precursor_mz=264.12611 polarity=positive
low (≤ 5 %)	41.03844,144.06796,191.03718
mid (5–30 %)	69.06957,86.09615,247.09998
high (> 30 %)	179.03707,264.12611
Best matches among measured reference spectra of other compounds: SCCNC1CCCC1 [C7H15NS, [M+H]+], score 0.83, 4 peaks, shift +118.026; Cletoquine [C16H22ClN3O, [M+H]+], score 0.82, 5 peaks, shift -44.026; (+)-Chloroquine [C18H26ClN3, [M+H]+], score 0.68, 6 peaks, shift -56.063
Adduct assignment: [M+H]+
Formulas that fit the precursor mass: C14H18ClN3 (-0.3 ppm), C11H21NO4S (-1.1 ppm), C12H14FN5O (+2.3 ppm), C10H19FN3O2P (-4.0 ppm), C12H22FNS2 (+4.0 ppm); 7 CHNOPSFCl formulas within 5 ppm
Formula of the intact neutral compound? C14H18ClN3
In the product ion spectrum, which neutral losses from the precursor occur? H3N (ammonia) to 247.09998
Superclass/class: Quinolines and derivatives / Aminoquinolines and derivatives
Can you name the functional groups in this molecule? primary amine, benzene ring, pyridine, aryl chloride
In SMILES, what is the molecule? c1cc(Cl)cc2nccc(NC(C)CCCN)c12
Molecule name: Didesethyl Chloroquine
Instrument: Orbitrap ID-X
CE: NCE 20/45/60 merged
